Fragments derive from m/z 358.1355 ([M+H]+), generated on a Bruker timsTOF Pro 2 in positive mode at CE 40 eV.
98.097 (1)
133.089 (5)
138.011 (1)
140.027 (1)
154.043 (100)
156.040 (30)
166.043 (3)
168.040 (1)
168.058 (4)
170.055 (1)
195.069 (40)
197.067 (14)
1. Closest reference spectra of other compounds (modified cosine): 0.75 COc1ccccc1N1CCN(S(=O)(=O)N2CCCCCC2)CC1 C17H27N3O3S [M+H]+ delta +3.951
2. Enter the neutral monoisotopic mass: 357.1278
3. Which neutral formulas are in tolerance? C16H24ClN3O2S (+1.3 ppm), C12H22F2N3O5P (+4.8 ppm), C11H24FN5O3S2 (-6.3 ppm), C12H20N7O4P (-9.0 ppm); 74 CHNOPSFCl formulas within 10 ppm
4. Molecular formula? C16H24ClN3O2S
5. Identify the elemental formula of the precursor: C16H25ClN3O2S+
6. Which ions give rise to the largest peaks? 195.069 C10H12ClN2+, 168.058 C9H11ClN+, 166.043 C9H9ClN+, 133.089 C9H11N+
7. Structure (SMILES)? CC1CCN(S(=O)(=O)N2CCN(c3ccc(Cl)cc3)CC2)CC1
